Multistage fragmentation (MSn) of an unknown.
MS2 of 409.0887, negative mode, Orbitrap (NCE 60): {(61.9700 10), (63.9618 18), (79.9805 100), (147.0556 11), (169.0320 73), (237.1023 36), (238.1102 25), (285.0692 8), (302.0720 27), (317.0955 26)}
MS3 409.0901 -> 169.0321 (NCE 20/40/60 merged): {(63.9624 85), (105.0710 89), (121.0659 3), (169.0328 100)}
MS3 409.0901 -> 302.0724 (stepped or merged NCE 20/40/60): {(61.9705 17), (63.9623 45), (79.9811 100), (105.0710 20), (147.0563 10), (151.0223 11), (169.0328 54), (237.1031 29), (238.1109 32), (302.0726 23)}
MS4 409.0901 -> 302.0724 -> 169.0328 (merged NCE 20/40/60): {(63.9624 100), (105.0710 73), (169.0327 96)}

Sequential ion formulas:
C18H21N2O5S2- -(C10H12N2O3S)-> C8H9O2S-
C18H21N2O5S2- -(C3H7O2S)-> C15H14N2O3S- -(C7H5N2O)-> C8H9O2S-
{"adduct": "[M-H]-", "formula": "C18H22N2O5S2", "smiles": "COc1ccc(N2CCCS2(=O)=O)cc1NS(=O)(=O)c1ccc(C)cc1C"}
